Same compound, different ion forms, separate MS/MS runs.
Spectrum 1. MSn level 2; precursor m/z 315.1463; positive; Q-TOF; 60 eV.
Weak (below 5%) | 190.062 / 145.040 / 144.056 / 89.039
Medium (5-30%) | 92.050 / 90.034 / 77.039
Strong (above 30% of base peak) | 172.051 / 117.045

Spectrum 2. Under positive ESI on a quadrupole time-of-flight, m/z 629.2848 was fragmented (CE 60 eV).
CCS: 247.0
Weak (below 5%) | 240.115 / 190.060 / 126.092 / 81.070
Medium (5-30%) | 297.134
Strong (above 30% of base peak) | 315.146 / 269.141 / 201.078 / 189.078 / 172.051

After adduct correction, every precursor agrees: 314.1390 from 315.1463 as [M+H]+; 314.1388 from 629.2848 as [2M+H]+.
What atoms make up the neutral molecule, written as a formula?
C16H18N4O3
Write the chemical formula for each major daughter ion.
from the [2M+H]+ precursor, 315.146 C16H19N4O3+, 269.141 C15H17N4O+, 201.078 C10H9N4O+, 189.078 C9H9N4O+, 172.051 C9H6N3O+
Which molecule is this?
4-methyl-1-(1-phenyl-1H-1,2,4-triazole-3-carbonyl)piperidine-4-carboxylic acid
Output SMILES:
CC1(C(=O)O)CCN(C(=O)c2ncn(-c3ccccc3)n2)CC1
